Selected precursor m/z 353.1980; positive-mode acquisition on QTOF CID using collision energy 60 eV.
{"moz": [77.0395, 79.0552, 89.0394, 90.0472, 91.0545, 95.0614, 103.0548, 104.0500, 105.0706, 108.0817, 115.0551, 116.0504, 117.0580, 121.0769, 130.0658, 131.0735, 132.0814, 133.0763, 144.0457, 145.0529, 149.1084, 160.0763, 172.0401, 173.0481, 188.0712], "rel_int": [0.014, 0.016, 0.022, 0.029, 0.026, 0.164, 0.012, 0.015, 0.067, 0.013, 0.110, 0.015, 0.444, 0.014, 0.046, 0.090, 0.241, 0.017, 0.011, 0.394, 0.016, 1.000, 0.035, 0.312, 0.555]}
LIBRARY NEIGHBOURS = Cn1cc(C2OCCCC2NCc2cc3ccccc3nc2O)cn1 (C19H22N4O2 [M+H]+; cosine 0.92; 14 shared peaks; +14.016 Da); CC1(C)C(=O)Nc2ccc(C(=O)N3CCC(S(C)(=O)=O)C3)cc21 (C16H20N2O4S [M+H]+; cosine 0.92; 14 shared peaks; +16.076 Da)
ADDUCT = [M+H]+
FORMULA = C20H24N4O2
RDBE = 11
SMILES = Cn1cc(CC2CCN(C(=O)c3ccc4c(c3)C(C)(C)C(=O)N4)C2)cn1
